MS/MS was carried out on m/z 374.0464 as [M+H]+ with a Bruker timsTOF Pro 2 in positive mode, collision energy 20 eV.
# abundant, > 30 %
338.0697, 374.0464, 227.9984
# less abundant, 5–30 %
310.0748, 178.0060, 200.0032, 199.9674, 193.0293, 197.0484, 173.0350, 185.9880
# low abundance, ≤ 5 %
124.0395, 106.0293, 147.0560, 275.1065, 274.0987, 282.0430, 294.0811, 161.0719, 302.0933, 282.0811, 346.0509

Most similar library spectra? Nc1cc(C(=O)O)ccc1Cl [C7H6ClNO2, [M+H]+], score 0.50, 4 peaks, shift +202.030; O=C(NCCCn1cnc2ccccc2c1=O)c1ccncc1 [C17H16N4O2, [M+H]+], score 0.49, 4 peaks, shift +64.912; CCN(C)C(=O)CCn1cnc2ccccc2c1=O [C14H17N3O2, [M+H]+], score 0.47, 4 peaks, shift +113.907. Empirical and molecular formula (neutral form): C18H13Cl2N3O2. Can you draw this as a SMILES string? O=C(c1cc(-c2cccnc2)on1)N1CCCc2cc(Cl)cc(Cl)c21. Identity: 6,8-dichloro-1-[5-(pyridin-3-yl)-1,2-oxazole-3-carbonyl]-1,2,3,4-tetrahydroquinoline.
